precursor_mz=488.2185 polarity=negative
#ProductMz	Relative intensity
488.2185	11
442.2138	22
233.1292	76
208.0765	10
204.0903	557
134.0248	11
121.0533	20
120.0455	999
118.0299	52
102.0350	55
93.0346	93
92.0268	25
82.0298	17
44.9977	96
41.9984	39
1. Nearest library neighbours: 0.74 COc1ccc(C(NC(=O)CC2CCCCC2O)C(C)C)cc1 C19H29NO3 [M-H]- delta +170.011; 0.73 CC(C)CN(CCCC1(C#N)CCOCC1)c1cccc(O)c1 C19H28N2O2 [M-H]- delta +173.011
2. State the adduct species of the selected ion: [M+HCOO]-
3. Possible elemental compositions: C19H33N5O5S (+0.1 ppm), C25H31F2N3S (-0.9 ppm), C27H29N3O3 (-1.3 ppm), C20H40ClFNO2PS (+2.9 ppm), C20H34N3O6P (+4.0 ppm); 57 CHNOPSFCl formulas within 5 ppm
4. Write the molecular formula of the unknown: C27H29N3O3
5. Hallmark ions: 41.9984 = cyanate
6. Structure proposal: CCOc1ccc(N2CC(CNC(=O)NC(c3ccccc3)c3ccccc3)CC2=O)cc1
7. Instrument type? Orbitrap ID-X, MSn scans merged into one pseudo-MS2
8. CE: NCE 15/20/40/60 merged
